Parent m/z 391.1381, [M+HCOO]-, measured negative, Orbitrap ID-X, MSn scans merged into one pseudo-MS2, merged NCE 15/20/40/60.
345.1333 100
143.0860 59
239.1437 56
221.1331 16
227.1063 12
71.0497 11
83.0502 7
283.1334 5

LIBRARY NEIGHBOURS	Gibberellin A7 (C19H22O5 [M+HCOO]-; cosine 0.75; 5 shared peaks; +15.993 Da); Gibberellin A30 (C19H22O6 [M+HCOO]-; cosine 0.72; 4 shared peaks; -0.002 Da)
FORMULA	C19H22O6
PRECURSOR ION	C20H23O8-
FRAGMENTS	345.1333 C19H21O6-; 239.1437 C17H19O-; 143.0860 C11H11-
RDBE	9
CLASS	Prenol lipids / Diterpenoids
NP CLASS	Terpenoids; Diterpenoids; Gibberellins
NAME	Gibberellins
SMILES	OC(=O)C1C2C3(C=CC(O)C2(C)C(=O)O3)C2CCC3(O)CC12CC3=C
